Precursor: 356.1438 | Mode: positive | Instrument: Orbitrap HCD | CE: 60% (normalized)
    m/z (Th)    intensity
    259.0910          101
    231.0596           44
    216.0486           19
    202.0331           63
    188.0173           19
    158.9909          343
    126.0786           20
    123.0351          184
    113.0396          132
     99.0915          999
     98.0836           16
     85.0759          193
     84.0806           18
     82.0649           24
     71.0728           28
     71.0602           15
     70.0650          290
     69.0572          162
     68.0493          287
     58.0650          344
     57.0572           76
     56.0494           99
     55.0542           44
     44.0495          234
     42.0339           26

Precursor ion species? [M+H]+
Q: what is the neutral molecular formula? C16H22FN3O3S
Formula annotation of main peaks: 158.9909 C6H4FO2S+; 99.0915 C5H11N2+; 58.0650 C3H8N+
Assigned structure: C1CN(C(=O)NC2CCC2)CCN(S(=O)(=O)c2ccc(F)cc2)C1
